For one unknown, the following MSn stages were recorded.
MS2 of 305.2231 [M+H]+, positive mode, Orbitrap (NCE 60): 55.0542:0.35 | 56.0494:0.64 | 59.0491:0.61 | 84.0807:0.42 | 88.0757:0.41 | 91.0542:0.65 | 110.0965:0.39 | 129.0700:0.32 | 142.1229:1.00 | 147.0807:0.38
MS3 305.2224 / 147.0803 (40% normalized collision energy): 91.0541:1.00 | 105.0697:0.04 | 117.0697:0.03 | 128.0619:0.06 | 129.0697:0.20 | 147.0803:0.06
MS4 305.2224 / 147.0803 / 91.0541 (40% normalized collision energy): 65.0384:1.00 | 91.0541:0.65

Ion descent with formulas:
C18H29N2O2+, minus C8H18N2O gives C10H11O+, minus C3H4O gives C7H7+
{"formula": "C18H28N2O2", "smiles": "COCCN1CCC(NC(=O)CCCc2ccccc2)CC1"}
